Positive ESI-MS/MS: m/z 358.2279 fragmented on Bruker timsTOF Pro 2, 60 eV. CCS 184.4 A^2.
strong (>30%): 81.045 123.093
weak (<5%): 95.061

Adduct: [M+H]+
Neutral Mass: 357.2198
Formula: C16H31N5O2S
Fragments: 123.093 C7H11N2+; 81.045 C4H5N2+
Rdbe: 4
Groups: tertiary amine; sulfonamide; pyrazole
Smiles: CCCn1cc(CN2CCCN(S(=O)(=O)N(CC)CC)CC2)cn1
